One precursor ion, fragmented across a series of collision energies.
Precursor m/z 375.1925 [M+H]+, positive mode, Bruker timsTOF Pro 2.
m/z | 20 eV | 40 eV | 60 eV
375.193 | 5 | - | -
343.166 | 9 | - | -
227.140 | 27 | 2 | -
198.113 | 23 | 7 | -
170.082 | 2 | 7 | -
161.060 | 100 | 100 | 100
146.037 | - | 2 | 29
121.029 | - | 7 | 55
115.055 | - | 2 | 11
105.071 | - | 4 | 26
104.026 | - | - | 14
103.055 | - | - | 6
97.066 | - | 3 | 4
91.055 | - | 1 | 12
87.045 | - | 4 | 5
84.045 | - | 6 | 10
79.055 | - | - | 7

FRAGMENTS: 227.140 C11H19N2O3+, 198.113 C10H16NO3+, 161.060 C10H9O2+, 146.037 C9H6O2+, 121.029 C7H5O2+, 115.055 C9H7+, 105.071 C8H9+, 104.026 C7H4O+
FORMULA: C20H26N2O5
NAME: N-[(3-methoxy-1-benzofuran-2-yl)methyl]-2-methyl-1,9-dioxa-4-azaspiro[5.5]undecane-4-carboxamide
SMILES: COc1c(CNC(=O)N2CC(C)OC3(CCOCC3)C2)oc2ccccc12
